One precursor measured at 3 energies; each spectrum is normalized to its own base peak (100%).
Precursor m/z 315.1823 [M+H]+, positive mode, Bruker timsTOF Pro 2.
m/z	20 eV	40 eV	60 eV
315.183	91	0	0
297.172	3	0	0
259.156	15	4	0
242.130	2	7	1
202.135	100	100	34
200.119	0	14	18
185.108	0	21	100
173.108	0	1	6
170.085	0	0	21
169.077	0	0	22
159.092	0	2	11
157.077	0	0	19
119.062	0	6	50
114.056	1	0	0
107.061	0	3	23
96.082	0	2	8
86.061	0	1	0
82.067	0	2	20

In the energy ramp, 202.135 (C12H16N3+) starts as the base peak and 185.108 (C12H13N2+) ends as it.
Q: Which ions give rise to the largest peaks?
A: 259.156 C14H19N4O+, 202.135 C12H16N3+, 200.119 C12H14N3+, 185.108 C12H13N2+, 170.085 C11H10N2+, 169.077 C11H9N2+, 159.092 C10H11N2+, 157.077 C10H9N2+
Q: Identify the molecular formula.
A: C17H22N4O2
Q: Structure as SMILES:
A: CCC(=O)NCC(=O)N1CCC(c2nc3ccccc3[nH]2)CC1
